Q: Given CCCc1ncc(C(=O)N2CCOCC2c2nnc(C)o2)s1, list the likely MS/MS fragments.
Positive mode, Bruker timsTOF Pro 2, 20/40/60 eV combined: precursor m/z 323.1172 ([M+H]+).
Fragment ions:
154.032 100
126.037 63
323.117 18
239.085 16
83.991 4
238.066 3
183.059 3
167.999 3
197.038 2
CCS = 178.6
